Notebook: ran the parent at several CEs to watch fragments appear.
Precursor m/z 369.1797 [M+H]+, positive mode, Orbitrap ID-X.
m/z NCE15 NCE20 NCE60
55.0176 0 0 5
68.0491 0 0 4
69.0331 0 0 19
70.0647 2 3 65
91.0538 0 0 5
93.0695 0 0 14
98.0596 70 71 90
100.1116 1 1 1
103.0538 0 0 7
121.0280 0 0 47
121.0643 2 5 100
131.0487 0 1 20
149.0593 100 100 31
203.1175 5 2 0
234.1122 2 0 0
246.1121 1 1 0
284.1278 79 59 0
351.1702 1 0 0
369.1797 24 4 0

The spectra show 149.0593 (C9H9O2+) as the strongest signal at low energy, with 121.0643 (C8H9O+) taking its place at high energy.
- Which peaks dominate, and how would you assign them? 284.1278 C17H18NO3+; 149.0593 C9H9O2+; 131.0487 C9H7O+; 121.0643 C8H9O+; 121.0280 C7H5O2+; 98.0596 C5H8NO+; 93.0695 C7H9+; 70.0647 C4H8N+
- Write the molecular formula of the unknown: C21H24N2O4
- SMILES: CCOc1ccccc1C(=O)N(CN1CCCC1=O)c1ccccc1OC
